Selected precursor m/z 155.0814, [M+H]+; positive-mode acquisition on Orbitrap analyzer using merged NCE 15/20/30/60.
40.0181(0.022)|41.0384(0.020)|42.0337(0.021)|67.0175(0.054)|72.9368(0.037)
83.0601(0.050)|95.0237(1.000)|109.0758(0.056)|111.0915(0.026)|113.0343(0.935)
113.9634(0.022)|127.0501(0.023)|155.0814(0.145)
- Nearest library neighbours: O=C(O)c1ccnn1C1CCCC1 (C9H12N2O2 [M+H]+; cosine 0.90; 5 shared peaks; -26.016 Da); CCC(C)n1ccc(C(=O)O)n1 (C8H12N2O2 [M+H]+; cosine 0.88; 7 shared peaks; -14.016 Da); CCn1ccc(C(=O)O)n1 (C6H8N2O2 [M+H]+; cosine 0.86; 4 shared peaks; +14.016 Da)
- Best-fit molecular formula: C7H10N2O2
- Precursor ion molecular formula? C7H11N2O2+
- Determine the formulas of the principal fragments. 113.0343 C4H5N2O2+, 109.0758 C6H9N2+, 95.0237 C4H3N2O+
- Predicted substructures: carboxylic acid; pyrazole
- SMILES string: C(C)(C)n1nccc1C(=O)O
- Annotated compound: 1-isopropyl-1h-pyrazole-5-carboxylic acid
